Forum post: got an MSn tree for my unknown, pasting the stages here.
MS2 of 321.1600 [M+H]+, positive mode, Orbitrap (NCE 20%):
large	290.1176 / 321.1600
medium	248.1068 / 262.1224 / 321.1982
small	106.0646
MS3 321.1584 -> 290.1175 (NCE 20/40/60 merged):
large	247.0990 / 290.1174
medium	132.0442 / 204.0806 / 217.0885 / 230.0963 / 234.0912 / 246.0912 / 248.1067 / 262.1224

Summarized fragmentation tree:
C20H21N2O2+ -(CH5N)-> C19H16NO2+
- What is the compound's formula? C20H20N2O2
- Structural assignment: COc1cccc(-c2[nH]c3ccccc3c2C2CCC(=O)N2C)c1
